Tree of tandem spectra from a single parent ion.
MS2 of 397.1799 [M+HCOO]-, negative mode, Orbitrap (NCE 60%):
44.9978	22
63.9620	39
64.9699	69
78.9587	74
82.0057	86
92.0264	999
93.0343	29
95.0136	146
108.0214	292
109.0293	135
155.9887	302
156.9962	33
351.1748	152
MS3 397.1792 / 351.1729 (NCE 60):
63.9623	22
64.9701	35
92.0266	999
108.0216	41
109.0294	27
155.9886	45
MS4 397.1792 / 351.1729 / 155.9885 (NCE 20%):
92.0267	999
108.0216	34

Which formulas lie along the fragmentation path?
C19H29N2O5S-, minus CH2O2 gives C18H27N2O3S-, minus C12H23N2 gives C6H4O3S-
Formula: C18H28N2O3S
Smiles: CC1CCN(CCC2CCCN2S(=O)(=O)c2cccc(O)c2)CC1
